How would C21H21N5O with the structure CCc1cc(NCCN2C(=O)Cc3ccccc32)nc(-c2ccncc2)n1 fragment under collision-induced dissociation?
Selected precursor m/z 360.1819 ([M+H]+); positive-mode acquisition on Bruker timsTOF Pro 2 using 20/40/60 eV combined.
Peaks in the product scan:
360.183 999
342.172 78
227.130 112
213.114 67
201.114 213
185.095 29
160.076 164
158.072 37
132.081 314
117.058 106
105.045 86
91.055 73
Ion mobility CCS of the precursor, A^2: 193.5
